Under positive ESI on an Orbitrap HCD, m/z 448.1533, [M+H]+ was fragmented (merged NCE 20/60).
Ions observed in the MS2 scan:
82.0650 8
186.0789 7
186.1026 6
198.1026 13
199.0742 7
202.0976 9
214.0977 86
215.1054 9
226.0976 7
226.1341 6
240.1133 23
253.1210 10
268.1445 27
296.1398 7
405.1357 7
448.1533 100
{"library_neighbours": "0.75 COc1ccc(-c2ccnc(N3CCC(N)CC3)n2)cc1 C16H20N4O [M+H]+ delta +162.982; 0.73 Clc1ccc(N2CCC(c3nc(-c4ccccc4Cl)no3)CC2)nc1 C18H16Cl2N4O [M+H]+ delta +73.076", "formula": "C24H22ClN5O2", "rdbe": "16", "smiles": "COc1ccc(-c2cc(N3CCC(C(=O)Nc4cc(Cl)ccc4C#N)CC3)ncn2)cc1"}
